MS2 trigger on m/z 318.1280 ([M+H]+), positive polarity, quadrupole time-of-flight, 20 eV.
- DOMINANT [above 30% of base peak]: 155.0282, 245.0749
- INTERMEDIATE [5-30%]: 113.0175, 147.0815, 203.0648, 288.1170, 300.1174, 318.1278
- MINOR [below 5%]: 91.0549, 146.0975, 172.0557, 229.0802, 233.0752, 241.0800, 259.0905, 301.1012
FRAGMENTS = 245.0749 C13H13N2OS+; 155.0282 C6H7N2OS+; 147.0815 C10H11O+
FORMULA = C16H19N3O2S
SMILES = CC(=O)Nc1nc(CNC2CCOC2c2ccccc2)cs1
